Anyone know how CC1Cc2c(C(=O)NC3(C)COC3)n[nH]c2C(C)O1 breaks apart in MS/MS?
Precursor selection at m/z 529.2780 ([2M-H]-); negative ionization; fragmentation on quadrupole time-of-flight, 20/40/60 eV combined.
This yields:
strong (>30%): 264.1342 [C13H18N3O3-]
medium (5-30%): 190.1009 194.0938 [C9H12N3O2-] 151.0874 [C8H11N2O-] 234.1231 [C12H16N3O2-] 107.0632 [C6H7N2-]
